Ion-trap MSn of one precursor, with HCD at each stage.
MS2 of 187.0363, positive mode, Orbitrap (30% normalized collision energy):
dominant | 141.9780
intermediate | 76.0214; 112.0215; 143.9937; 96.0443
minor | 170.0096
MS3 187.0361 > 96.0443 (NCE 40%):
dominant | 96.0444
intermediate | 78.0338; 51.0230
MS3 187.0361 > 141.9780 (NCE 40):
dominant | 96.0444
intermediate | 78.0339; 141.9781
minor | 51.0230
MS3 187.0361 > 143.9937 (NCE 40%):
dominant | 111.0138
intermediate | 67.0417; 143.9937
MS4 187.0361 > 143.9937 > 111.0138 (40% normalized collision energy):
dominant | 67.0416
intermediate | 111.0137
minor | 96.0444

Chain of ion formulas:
C7H11N2S2+ -(C2H7N)-> C5H4NS2+
C7H11N2S2+ -(C2H5N)-> C5H6NS2+ -(HS)-> C5H5NS+
Q: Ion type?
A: [M+H]+
Q: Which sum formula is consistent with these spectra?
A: C7H10N2S2
Q: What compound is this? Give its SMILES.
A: NCCSSc1ccccn1
